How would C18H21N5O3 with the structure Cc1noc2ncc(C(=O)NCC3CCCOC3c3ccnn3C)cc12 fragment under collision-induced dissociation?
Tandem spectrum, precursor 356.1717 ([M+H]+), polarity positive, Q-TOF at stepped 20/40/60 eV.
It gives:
167.118 (100)(C9H15N2O+) 179.118 (53)(C10H15N2O+) 356.172 (49)(C18H22N5O3+) 161.035 (37)(C8H5N2O2+) 95.061 (16)(C5H7N2+) 133.040 (9)(C7H5N2O+) 135.092 (7)(C8H11N2+) 121.077 (7)(C7H9N2+) 97.065 (6)(C6H9O+) 133.077 (5)(C8H9N2+) 94.065 (5)(C6H8N+) 134.024 (5)
